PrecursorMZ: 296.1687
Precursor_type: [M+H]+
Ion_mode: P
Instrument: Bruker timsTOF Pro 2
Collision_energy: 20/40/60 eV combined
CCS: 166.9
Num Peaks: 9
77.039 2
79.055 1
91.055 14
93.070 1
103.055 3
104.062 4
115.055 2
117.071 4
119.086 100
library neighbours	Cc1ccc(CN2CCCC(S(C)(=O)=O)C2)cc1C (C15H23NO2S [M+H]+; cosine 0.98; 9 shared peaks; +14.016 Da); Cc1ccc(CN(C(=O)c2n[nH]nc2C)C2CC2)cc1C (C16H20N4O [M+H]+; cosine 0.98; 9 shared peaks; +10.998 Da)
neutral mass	295.1606
candidate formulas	C13H26FNO3S (-1.1 ppm), C11H20F3N5O (-1.9 ppm), C16H25NO2S (+2.8 ppm), C11H26ClN5S (+5.7 ppm); 13 CHNOPSFCl formulas within 10 ppm
formula	C16H25NO2S
precursor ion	C16H26NO2S+
fragments	119.086 C9H11+; 117.071 C9H9+; 91.055 C7H7+
diagnostic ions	91.055 = benzyl/tropylium, 77.039 = phenyl
smiles	Cc1ccc(C)c(CS(=O)C(C)C(=O)NC(C)(C)C)c1
